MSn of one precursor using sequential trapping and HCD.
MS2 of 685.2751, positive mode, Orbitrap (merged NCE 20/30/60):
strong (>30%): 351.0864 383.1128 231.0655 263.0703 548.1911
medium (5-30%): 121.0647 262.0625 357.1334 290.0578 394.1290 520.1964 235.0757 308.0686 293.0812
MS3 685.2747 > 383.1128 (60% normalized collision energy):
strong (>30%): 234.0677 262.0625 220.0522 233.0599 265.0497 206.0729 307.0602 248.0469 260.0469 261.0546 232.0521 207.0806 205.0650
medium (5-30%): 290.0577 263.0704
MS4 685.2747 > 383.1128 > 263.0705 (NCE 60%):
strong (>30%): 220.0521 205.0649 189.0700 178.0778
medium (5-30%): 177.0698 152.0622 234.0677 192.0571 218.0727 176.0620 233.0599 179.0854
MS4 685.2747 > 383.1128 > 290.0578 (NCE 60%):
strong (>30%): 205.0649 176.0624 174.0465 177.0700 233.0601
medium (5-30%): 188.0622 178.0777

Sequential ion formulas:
C38H41N2O10+ -(C17H22N2O3)-> C21H19O7+ -(C4H8O4)-> C17H11O3+
C38H41N2O10+ -(C17H22N2O3)-> C21H19O7+ -(C3H9O3)-> C18H10O4+
Adduct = [M+H]+
Formula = C38H40N2O10
Class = Lignans, neolignans and related compounds / Aryltetralin lignans
Np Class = Shikimates and Phenylpropanoids; Lignans; Arylnaphthalene and aryltetralin lignans
Name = C38H40N2O10
Smiles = COc1cc(C2c3c(cc(OC)c(O)c3OC)C=C(C(=O)NCCc3ccc(O)cc3)C2C(=O)NCCc2ccc(O)cc2)cc(OC)c1O
Reported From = Monascus pilosus, Litsea hypophaea
